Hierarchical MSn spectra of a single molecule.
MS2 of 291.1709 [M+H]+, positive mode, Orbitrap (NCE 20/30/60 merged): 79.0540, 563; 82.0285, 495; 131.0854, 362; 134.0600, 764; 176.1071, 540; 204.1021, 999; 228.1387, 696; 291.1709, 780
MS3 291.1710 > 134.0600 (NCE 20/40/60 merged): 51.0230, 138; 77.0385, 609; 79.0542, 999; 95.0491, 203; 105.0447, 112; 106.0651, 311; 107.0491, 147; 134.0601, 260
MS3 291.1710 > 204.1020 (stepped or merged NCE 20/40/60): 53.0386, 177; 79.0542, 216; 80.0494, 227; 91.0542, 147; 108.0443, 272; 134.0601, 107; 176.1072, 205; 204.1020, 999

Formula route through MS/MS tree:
C16H23N2O3+ -(C8H15NO2)-> C8H8NO+
C16H23N2O3+ -(C4H9NO)-> C12H14NO2+
- What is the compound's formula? C16H22N2O3
- Any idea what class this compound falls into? Lipids and lipid-like molecules > Fatty Acyls > Fatty amides
- Proposed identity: Phthoxazolin
- In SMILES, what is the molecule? O=C(N)C(C)(C)C(O)C(C)=CC=CC=CCc1cnco1
- Family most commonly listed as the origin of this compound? Streptomycetaceae
